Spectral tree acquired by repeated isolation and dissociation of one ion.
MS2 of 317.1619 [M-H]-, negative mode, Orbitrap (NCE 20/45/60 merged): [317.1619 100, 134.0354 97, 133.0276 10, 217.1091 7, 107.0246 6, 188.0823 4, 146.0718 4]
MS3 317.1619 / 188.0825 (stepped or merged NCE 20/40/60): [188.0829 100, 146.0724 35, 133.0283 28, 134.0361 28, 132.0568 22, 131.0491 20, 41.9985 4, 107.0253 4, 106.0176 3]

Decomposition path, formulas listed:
C16H21N4O3-, minus C6H11NO2 gives C10H10N3O-
Q: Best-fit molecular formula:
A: C16H22N4O3
Q: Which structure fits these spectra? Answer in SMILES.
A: CCCOCC(=O)N1CCC(n2c(=O)[nH]c3cccnc32)CC1
